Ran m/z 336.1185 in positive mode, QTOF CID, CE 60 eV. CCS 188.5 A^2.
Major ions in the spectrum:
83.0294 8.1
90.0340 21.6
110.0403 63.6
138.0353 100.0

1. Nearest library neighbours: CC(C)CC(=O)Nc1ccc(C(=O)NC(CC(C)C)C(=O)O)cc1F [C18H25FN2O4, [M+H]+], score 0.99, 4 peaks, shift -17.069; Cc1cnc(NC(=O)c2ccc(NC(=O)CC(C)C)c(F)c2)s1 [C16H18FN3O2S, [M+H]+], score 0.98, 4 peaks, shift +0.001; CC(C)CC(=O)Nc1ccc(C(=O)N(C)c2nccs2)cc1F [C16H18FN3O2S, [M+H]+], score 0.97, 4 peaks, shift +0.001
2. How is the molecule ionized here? [M+H]+
3. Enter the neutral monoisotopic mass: 335.1104
4. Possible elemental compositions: C15H17N3O6 (-1.5 ppm), C16H18FN3O2S (+2.5 ppm), C15H23ClFNO2S (-2.9 ppm), C14H20F2NO4P (+4.2 ppm), C8H14F5N7O2 (-5.0 ppm); 70 CHNOPSFCl formulas within 10 ppm
5. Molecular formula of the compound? C16H18FN3O2S
6. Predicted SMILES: Cc1csc(NC(=O)c2ccc(NC(=O)CC(C)C)c(F)c2)n1
